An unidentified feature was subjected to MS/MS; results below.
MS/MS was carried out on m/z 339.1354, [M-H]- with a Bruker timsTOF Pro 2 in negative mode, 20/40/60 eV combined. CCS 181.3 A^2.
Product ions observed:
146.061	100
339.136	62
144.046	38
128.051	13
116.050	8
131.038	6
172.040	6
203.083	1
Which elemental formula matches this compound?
C19H20N2O4
Identity:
N-[(2,4-dimethoxyphenyl)methyl]-2-oxo-1,2,3,4-tetrahydroquinoline-4-carboxamide
Give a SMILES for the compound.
COc1ccc(CNC(=O)C2CC(=O)Nc3ccccc32)c(OC)c1
